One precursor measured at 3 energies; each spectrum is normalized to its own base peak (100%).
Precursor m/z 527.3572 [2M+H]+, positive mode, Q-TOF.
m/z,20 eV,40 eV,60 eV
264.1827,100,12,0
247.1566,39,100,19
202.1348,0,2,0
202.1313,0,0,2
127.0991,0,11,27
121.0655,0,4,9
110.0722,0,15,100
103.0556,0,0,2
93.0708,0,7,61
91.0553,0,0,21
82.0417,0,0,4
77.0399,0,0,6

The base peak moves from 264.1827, C13H22N5O+, at the lowest energy to 110.0722, C5H8N3+, at the highest.
Question: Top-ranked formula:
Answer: C13H21N5O
Question: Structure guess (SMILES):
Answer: CCn1ncc(CNC(=O)C2CC3CC(N)C3C2)n1
